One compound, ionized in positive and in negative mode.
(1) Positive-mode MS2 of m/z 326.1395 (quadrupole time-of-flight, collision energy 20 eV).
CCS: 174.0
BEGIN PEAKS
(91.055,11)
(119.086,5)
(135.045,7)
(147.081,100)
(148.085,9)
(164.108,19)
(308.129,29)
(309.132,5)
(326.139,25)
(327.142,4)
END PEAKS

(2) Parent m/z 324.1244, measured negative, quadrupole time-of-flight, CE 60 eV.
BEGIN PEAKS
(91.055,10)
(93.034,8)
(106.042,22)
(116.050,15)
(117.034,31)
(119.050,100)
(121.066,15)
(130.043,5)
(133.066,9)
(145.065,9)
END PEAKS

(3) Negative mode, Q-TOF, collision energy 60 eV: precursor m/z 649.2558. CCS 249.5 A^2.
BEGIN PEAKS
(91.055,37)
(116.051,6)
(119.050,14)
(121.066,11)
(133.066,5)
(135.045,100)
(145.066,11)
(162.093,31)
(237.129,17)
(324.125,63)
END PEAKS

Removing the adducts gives 325.1322 from 326.1395 as [M+H]+, 325.1317 from 324.1244 as [M-H]-, 325.1315 from 649.2558 as [2M-H]-.
Formula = C19H19NO4
Fragments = from the [2M-H]- precursor, 324.125 C19H18NO4-; 162.093 C10H12NO-; 135.045 C8H7O2-; 119.050 C8H7O-; 91.055 C7H7-
Name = 3-({[1-(2,3-dihydro-1-benzofuran-3-yl)ethyl]carbamoyl}methyl)benzoic acid
Smiles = CC(NC(=O)Cc1cccc(C(=O)O)c1)C1COc2ccccc21
